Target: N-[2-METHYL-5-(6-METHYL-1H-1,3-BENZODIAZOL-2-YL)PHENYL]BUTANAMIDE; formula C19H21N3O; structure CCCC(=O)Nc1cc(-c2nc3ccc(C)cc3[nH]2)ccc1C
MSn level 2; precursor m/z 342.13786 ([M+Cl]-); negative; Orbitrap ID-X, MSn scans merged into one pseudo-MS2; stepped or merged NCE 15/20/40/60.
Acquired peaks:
strong (>30%): 236.11917 306.16095
medium (5-30%): 131.06160 194.08480 221.09579 235.11143
weak (<5%): 209.10839 234.10358
